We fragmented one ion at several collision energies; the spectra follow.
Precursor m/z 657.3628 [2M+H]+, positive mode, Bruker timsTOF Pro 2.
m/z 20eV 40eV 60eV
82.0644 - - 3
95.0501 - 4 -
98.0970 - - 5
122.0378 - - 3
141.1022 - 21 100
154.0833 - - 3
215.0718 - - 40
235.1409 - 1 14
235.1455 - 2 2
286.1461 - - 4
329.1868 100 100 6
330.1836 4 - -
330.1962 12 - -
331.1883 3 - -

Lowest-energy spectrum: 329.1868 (C19H25N2O3+) on top. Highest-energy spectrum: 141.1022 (C7H13N2O+) on top.
{"fragments": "329.1868 C19H25N2O3+; 215.0718 C13H11O3+; 141.1022 C7H13N2O+", "formula": "C19H24N2O3", "smiles": "CNCC1CCN(C(=O)c2cc(COc3ccccc3)c(C)o2)C1"}
